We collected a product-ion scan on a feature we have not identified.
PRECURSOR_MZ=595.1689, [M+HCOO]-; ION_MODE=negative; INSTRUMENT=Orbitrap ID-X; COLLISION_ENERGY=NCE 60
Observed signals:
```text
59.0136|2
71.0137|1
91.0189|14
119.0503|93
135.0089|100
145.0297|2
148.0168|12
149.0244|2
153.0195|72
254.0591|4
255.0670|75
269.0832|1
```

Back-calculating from [M+HCOO]-, 595.1689 - 44.9982 yields a neutral mass of 550.1707 Da.
For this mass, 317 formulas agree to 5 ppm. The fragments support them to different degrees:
C20H26N10O7S +0.1 ppm, 100%
C26H29F6O4P -0.1 ppm, 100%
C28H30N4O4S2 -0.3 ppm, 100%
C26H30O13 +3.7 ppm, 100%
Coverage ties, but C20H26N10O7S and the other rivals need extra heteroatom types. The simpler C26H30O13 is right (+3.7 ppm; RDBE 12).
Going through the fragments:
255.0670 C15H11O4-, loss of C12H20O11
254.0591 C15H10O4-, loss of C12H21O11
153.0195 C7H5O4-, loss of C20H26O11
135.0089 C7H3O3-, loss of C20H28O12
119.0503 C8H7O-, loss of C19H24O14
91.0189 C6H3O-, loss of C21H28O14
Fragment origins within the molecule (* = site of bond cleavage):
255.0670 *Oc1ccc(C=CC(=O)c2ccc(O)cc2O)cc1
254.0591 *Oc1ccc(C=CC(=O)c2ccc(O)cc2O)cc1
135.0089 *C(=O)c1ccc(O)cc1O
119.0503 *C=Cc1ccc(O*)cc1
Solution: Isoliquiritin apioside (C26H30O13), SMILES O=C(C=Cc1ccc(OC2OC(CO)C(O)C(O)C2OC2OCC(O)(CO)C2O)cc1)c1ccc(O)cc1O.
Biosynthetic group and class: Shikimates and Phenylpropanoids > Flavonoids > Chalcones
